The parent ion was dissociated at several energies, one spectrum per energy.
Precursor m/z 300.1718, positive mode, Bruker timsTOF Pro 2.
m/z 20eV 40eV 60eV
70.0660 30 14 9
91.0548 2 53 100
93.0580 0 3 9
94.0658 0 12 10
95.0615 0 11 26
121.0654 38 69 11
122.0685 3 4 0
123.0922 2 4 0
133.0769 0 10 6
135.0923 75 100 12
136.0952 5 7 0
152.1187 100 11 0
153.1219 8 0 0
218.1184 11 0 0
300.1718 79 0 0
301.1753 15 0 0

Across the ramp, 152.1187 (C8H14N3+) is the base peak at the low end and 91.0548 (C7H7+) at the high end.
Adduct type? [M+H]+. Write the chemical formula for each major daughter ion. 218.1184 C13H16NO2+; 152.1187 C8H14N3+; 135.0923 C8H11N2+; 133.0769 C8H9N2+; 121.0654 C8H9O+; 95.0615 C5H7N2+; 94.0658 C6H8N+; 91.0548 C7H7+. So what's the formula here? C17H21N3O2. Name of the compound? 2-(2-methoxyphenyl)-1-[2-(1-methyl-1H-pyrazol-4-yl)pyrrolidin-1-yl]ethan-1-one. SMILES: COc1ccccc1CC(=O)N1CCCC1c1cnn(C)c1.
